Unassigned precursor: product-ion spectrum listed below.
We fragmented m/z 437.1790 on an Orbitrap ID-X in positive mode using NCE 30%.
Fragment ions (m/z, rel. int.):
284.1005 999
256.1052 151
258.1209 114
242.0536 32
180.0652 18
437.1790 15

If [M+H]+ is correct, the neutral compound is 437.1790 - 1.0073 = 436.1717 Da.
Elemental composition C21H23F3N4O3 (-1.2 ppm, RDBE 11), picked from 101 formulas within 5 ppm.
Taking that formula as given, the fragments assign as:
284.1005 C13H13F3N3O+, loss of C8H11NO2
258.1209 C12H15F3N3+, loss of C9H9NO3
256.1052 C12H13F3N3+, loss of C9H11NO3
Structural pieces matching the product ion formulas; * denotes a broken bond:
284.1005 *C(=O)N1CCC2CN(c3ccc(C(F)(F)F)cn3)CC21
258.1209 *N1CCC2CN(c3ccc(C(F)(F)F)cn3)CC21
256.1052 *N1CCC2CN(c3ccc(C(F)(F)F)cn3)CC21
Note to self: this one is COc1cccc(NC(=O)N2CCC3CN(c4ccc(C(F)(F)F)cn4)CC32)c1OC, C21H23F3N4O3.
